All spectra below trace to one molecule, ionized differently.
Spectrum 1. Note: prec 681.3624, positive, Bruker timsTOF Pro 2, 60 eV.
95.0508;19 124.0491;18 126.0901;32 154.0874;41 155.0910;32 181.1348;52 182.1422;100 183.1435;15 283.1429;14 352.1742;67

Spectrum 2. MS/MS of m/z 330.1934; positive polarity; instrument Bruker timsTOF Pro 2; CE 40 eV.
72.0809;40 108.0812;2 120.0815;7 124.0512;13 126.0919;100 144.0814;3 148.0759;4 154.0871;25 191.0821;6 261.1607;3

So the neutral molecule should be 329.1866 from 681.3624 as [2M+Na]+; 329.1861 from 330.1934 as [M+H]+.
1. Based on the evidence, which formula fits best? C17H23N5O2
2. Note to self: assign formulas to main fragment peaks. from the [M+H]+ precursor, 154.0871 C8H12NO2+; 126.0919 C7H12NO+; 124.0512 C5H6N3O+; 120.0815 C8H10N+; 72.0809 C4H10N+
3. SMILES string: CCCN(CC(=O)Nc1ccccc1C)C(=O)CCn1cncn1
